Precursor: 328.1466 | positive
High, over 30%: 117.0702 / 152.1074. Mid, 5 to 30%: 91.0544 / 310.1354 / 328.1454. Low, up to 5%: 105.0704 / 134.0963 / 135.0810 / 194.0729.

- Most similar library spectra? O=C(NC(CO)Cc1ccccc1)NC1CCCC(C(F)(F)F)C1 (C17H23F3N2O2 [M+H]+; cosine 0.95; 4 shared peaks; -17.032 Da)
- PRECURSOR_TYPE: [M+H]+
- Candidate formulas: C16H23FNO3P (-1.9 ppm), C17H23ClFNO2 (-2.5 ppm), C18H18FN3O2 (+3.1 ppm), C13H24F2NO4P (-5.4 ppm), C23H18FN (-9.2 ppm); 42 CHNOPSFCl formulas within 10 ppm
- What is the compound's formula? C18H18FN3O2
- Fragment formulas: 310.1354 C18H17FN3O+, 152.1074 C9H14NO+, 134.0963 C9H12N+, 117.0702 C9H9+, 91.0544 C7H7+
- Neutral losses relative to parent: H2O (water) to 310.1354
- What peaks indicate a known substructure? 91.0544 = benzyl/tropylium
- Groups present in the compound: alcohol, nitrile, urea, benzene ring, aryl fluoride
- Report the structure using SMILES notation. N#Cc1ccc(F)c(CNC(=O)NC(CO)Cc2ccccc2)c1
- MS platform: Bruker timsTOF Pro 2
- CE: 20 eV
- Collision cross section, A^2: 176.2
